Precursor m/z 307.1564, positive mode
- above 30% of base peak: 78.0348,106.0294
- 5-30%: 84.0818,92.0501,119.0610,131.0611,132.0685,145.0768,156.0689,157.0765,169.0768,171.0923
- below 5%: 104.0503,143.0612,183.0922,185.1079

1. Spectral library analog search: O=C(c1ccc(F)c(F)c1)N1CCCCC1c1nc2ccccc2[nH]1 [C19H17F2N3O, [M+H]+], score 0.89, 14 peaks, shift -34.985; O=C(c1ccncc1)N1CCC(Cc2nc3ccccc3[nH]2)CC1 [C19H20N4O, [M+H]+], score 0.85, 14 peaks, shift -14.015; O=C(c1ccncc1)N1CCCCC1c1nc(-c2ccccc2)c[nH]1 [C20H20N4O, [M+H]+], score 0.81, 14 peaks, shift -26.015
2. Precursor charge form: [M+H]+
3. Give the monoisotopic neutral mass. 306.1481
4. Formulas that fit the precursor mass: C14H26O5S (-3.2 ppm), C18H18N4O (+3.5 ppm), C13H18F4N4 (+7.7 ppm), C11H15FN10 (+8.5 ppm); 27 CHNOPSFCl formulas within 10 ppm
5. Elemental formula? C18H18N4O
6. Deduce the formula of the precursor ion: C18H19N4O+
7. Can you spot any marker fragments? 84.0818 = tetrahydropyridinium (piperidine type)
8. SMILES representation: O=C(c1ccncc1)N1CCCCC1c1nc2ccccc2[nH]1
9. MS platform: Bruker timsTOF Pro 2
10. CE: 60 eV
11. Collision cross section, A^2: 175.2
